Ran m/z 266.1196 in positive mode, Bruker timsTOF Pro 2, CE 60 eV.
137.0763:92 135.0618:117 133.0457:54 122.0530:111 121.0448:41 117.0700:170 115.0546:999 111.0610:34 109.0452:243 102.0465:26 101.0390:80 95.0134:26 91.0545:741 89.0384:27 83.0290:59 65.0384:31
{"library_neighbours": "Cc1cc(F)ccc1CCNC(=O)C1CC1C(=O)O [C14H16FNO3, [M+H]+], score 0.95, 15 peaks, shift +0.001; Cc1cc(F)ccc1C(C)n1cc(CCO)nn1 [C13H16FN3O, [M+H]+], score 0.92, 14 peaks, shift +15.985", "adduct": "[M+H]+", "candidate_formulas": "C14H16FNO3 (+3.4 ppm), C12H18F3NS (+4.2 ppm), C8H17FN5O2P (+7.3 ppm); 16 CHNOPSFCl formulas within 10 ppm", "formula": "C14H16FNO3", "precursor_ion": "C14H17FNO3+", "fragments": "115.0546 C9H7+; 109.0452 C7H6F+; 91.0545 C7H7+", "diagnostic_ions": "109.0452 = fluorobenzyl, 91.0545 = benzyl/tropylium", "smiles": "Cc1cc(F)ccc1CCNC(=O)C1(C(=O)O)CC1", "name": "1-{[2-(4-fluoro-2-methylphenyl)ethyl]carbamoyl}cyclopropane-1-carboxylic acid"}
